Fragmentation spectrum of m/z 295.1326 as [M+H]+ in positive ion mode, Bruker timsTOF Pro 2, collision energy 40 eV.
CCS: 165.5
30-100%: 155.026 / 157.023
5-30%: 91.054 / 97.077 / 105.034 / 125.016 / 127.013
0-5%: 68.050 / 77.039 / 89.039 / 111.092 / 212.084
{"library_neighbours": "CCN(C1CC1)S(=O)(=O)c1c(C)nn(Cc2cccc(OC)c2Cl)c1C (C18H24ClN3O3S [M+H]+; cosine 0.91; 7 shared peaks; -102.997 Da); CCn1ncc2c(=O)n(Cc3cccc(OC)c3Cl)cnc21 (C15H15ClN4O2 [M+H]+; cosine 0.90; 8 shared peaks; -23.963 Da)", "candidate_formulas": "C11H20ClFN4O2 (-1.9 ppm), C14H19ClN4O (+2.0 ppm), C9H19FN6O2S (-7.1 ppm), C10H23N4O2PS (-8.9 ppm); 35 CHNOPSFCl formulas within 10 ppm", "formula": "C14H19ClN4O", "precursor_ion": "C14H20ClN4O+", "fragments": "212.084 C11H15ClNO+; 155.026 C8H8ClO+; 125.016 C7H6Cl+; 105.034 C7H5O+; 91.054 C7H7+", "smiles": "CCN(Cc1cn(C)nn1)Cc1cccc(OC)c1Cl", "name": "[(2-chloro-3-methoxyphenyl)methyl](ethyl)[(1-methyl-1H-1,2,3-triazol-4-yl)methyl]amine"}
